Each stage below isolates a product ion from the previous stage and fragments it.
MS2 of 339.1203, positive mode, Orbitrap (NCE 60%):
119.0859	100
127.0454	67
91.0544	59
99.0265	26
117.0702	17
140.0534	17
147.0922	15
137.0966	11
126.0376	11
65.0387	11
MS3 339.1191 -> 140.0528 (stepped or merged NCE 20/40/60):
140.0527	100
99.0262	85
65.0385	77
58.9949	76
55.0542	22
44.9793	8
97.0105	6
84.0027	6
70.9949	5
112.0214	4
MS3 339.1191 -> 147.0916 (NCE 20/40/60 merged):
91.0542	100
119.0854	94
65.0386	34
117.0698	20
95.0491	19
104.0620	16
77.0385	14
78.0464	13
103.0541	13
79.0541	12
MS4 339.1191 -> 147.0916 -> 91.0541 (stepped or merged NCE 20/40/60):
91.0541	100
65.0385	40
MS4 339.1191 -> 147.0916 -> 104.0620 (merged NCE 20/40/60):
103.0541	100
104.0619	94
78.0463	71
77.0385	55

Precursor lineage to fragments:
C16H23N2O2S2+ -(C9H13NO2S)-> C7H10NS+
{"adduct": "[M+H]+", "formula": "C16H22N2O2S2", "smiles": "Cc1nc(C)c(CCNS(=O)(=O)c2cc(C)c(C)cc2C)s1"}
